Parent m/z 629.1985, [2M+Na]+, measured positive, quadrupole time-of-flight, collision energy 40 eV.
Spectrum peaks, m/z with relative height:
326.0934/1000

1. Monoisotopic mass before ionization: 303.1041
2. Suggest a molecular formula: C15H17N3O2S
3. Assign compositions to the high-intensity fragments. 326.0934 C15H17N3NaO2S+
